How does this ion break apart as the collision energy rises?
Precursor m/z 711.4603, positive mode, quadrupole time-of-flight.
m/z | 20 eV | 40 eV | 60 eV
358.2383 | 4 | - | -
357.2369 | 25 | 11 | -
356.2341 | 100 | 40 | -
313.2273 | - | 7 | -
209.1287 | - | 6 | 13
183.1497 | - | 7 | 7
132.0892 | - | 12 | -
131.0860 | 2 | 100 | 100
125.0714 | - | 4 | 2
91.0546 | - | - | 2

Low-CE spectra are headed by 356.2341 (C21H30N3O2+); high-CE spectra are headed by 131.0860 (C10H11+).
Which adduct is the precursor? [2M+H]+. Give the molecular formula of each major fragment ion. 356.2341 C21H30N3O2+, 209.1287 C11H17N2O2+, 131.0860 C10H11+. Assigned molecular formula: C21H29N3O2. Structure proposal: O=C(NCc1ccc(C2CC2)cc1)N1CCC(N2CCCCC2=O)CC1.
